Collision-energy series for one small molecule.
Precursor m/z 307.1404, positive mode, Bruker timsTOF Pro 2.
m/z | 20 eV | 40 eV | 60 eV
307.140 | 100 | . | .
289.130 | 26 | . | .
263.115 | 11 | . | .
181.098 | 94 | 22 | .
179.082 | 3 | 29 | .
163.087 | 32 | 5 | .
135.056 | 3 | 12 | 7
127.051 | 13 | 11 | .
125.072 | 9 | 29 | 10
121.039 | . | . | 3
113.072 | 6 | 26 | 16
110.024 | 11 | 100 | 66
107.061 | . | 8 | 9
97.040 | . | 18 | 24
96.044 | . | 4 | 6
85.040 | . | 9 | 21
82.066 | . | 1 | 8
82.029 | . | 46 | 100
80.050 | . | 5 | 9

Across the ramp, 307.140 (C14H19N4O4+) is the base peak at the low end and 82.029 (C4H4NO+) at the high end.
Q: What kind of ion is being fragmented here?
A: [M+H]+
Q: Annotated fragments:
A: 289.130 C14H17N4O3+; 263.115 C12H15N4O3+; 181.098 C9H13N2O2+; 179.082 C9H11N2O2+; 163.087 C9H11N2O+; 135.056 C7H7N2O+; 127.051 C5H7N2O2+; 125.072 C6H9N2O+
Q: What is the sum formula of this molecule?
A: C14H18N4O4
Q: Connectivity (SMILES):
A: CCn1cc(OC2COCC2NC(=O)c2ocnc2C)cn1
